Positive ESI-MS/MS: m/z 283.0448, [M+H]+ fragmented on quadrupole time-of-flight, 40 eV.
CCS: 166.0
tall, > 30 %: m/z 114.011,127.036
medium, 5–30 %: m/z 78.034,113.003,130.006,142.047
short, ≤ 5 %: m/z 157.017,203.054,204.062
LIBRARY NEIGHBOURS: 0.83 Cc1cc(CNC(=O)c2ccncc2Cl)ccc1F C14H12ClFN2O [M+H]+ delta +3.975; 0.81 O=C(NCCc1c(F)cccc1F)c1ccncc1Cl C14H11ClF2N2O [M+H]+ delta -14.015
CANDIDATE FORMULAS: C8H6F4N4O3 (-0.3 ppm), C13H9ClF2N2O (+1.3 ppm), C6H11F4N2O4P (-6.1 ppm), C7H14Cl2F2N2O3 (+9.1 ppm), C9H13F2N2O2PS (-10.0 ppm); 50 CHNOPSFCl formulas within 10 ppm
FORMULA: C13H9ClF2N2O
SMILES: c1cncc(Cl)c1C(=O)NCc1ccc(F)cc1F
